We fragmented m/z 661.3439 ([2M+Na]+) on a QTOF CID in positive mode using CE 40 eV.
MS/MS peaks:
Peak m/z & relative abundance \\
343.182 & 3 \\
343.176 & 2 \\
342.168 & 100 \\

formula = C18H25NO4
